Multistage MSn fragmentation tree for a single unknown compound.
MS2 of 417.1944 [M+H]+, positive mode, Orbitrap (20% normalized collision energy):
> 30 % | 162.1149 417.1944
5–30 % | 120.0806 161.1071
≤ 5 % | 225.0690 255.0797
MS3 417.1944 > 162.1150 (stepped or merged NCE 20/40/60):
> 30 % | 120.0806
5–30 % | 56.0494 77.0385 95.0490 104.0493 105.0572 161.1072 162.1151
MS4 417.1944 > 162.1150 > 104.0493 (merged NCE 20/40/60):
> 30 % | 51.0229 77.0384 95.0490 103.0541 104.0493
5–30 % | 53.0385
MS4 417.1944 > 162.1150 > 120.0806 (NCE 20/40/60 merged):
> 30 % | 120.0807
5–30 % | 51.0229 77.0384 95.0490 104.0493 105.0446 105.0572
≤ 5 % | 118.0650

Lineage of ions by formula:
C21H29N4O3S+ -(C11H15N2O3S)-> C10H14N2+ -(C3H8N)-> C7H6N+
C21H29N4O3S+ -(C11H15N2O3S)-> C10H14N2+ -(C2H4N)-> C8H10N+
- Molecular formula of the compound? C21H28N4O3S
- Tentative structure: CC(C)CN1CCn2cc(S(=O)(=O)N3CCN(c4ccccc4)CC3)cc2C1=O
- Name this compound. 2-(2-METHYLPROPYL)-7-[(4-PHENYLPIPERAZIN-1-YL)SULFONYL]-1H,2H,3H,4H-PYRROLO[1,2-A]PYRAZIN-1-ONE
